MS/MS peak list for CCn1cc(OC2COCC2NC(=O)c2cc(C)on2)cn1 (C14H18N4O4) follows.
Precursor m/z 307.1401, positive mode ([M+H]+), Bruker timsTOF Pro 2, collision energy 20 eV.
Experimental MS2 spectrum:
• 125.0714[15] <C6H9N2O+>
• 127.0505[11] <C5H7N2O2+>
• 153.0660[11] <C7H9N2O2+>
• 163.0869[22] <C9H11N2O+>
• 181.0975[100] <C9H13N2O2+>
• 263.1144[10] <C12H15N4O3+>
• 289.1297[9] <C14H17N4O3+>
• 307.1406[83] <C14H19N4O4+>
